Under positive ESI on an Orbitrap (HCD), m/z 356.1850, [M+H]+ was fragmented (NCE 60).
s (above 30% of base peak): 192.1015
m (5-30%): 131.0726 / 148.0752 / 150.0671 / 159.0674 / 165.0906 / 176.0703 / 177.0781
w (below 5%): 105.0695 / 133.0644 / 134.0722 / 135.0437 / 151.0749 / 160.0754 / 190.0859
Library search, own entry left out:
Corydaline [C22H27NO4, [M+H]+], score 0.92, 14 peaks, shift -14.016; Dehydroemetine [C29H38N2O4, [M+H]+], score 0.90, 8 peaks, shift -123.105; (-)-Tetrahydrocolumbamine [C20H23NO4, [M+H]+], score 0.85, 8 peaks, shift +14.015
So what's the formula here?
C21H25NO4
Which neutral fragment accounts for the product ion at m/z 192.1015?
C10H12O2
What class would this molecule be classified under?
Alkaloids and derivatives > Protoberberine alkaloids and derivatives
Common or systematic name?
Rotundine
Report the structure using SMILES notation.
C1c2ccc(OC)c(OC)c2CN2CCc3cc(OC)c(OC)cc3C12
From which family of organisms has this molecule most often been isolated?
Papaveraceae
